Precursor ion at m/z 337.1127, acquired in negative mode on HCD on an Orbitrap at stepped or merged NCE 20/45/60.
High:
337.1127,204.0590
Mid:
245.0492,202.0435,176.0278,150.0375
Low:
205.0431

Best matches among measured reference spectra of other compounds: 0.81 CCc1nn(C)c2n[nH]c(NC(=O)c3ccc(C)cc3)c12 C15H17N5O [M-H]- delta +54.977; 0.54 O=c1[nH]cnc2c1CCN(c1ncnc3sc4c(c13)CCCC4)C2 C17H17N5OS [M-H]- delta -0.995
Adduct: [M-H]-
Candidate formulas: C18H18N4OS (-0.5 ppm), C19H24Cl2O (-1.3 ppm), C9H18F4N4O5 (-4.0 ppm), C20H19ClN2O (+4.1 ppm), C15H25ClFO3P (-4.2 ppm); 35 CHNOPSFCl formulas within 5 ppm
Which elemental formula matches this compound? C18H18N4OS
In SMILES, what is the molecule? Cc1ccccc1C(=O)NNc1ncnc2sc3c(c12)CCCC3
What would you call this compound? 2-methyl-N'-(5,6,7,8-tetrahydro[1]benzothieno[2,3-d]pyrimidin-4-yl)benzohydrazide
